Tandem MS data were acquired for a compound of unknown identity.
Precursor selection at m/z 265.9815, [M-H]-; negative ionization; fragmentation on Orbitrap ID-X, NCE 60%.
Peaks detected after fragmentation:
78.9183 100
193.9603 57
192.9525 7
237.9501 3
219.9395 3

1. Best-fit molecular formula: C11H10BrNO2
2. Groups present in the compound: ester; benzene ring; indole; aryl bromide
3. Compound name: ethyl 6-bromo-1H-indole-3-carboxylate
4. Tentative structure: CCOC(=O)c1c[nH]c2cc(Br)ccc12
5. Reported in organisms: Iotrochota purpurea
